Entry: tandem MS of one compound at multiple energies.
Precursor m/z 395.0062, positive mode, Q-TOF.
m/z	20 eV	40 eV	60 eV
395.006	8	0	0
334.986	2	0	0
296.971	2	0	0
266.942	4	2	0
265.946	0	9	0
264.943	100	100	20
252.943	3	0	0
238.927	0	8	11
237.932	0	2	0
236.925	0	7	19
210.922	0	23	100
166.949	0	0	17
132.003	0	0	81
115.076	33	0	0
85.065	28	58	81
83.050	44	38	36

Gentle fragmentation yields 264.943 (C10H6BrN2S+) as the main ion, while stronger fragmentation makes 210.922 (C8H4BrS+) the main ion.
Q: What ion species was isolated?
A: [M+H]+
Q: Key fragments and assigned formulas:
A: 264.943 C10H6BrN2S+, 210.922 C8H4BrS+, 132.003 C8H4S+, 115.076 C6H11O2+, 85.065 C5H9O+, 83.050 C5H7O+
Q: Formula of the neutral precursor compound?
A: C16H15BrN2O3S
Q: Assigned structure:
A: COC(c1nc(-c2ccc3scc(Br)c3c2)no1)C1CCOC1
